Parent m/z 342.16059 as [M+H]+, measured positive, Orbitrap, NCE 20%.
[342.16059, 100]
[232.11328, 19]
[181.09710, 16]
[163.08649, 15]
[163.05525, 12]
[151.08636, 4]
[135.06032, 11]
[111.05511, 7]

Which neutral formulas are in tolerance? C11H21F6N3O2 (-1.4 ppm), C22H19N3O (+1.5 ppm), C19H20FN3O2 (-1.9 ppm), C14H23F4N3S (-4.6 ppm); 24 CHNOPSFCl formulas within 5 ppm. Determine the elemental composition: C19H20FN3O2. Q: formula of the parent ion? C19H21FN3O2+. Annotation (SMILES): Cc1ccc(=O)n(CC2CN(C(=O)C3(c4ccc(F)cc4)CC3)C2)n1.
